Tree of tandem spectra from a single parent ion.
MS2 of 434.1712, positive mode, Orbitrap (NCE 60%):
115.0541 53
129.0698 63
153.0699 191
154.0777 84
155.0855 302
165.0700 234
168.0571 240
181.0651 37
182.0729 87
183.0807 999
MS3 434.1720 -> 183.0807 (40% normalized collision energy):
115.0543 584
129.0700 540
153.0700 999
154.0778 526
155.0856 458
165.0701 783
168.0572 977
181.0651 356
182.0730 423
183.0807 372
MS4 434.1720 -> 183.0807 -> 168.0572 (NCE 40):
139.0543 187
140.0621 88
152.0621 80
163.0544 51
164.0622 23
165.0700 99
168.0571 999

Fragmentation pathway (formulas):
C24H24N3O5+ -(C11H13N3O4)-> C13H11O+ -(CH3)-> C12H8O+
Adduct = [M+H]+
Formula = C24H23N3O5
Smiles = C(=O)(Oc1ccc([N+](=O)[O-])cc1)N1CCN(Cc2cccc(Oc3ccccc3)c2)CC1
